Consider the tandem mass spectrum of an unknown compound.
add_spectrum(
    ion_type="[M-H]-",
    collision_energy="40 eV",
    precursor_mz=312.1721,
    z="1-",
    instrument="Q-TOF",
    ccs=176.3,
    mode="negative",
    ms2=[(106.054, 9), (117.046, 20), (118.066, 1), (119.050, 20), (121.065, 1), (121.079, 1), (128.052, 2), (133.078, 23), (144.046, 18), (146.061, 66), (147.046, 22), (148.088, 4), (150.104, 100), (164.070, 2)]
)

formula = C18H23N3O2
name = 1-[2-(1H-imidazol-2-yl)piperidin-1-yl]-3-(2-methoxyphenyl)propan-1-one
smiles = COc1ccccc1CCC(=O)N1CCCCC1c1ncc[nH]1
